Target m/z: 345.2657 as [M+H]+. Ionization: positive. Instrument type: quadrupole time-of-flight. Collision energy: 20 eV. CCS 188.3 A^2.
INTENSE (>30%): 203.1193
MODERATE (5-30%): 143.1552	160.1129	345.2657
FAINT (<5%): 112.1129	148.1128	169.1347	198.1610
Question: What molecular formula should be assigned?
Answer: C20H32N4O
Question: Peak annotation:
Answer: 203.1193 C12H15N2O+, 198.1610 C10H20N3O+, 160.1129 C11H14N+, 143.1552 C8H19N2+
Question: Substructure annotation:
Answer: tertiary amine; aniline nitrogen; urea; benzene ring; piperidine; pyrrolidine
Question: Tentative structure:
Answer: N1(CC)CCC(N(C)C(=O)NCc2ccccc2N2CCCC2)CC1
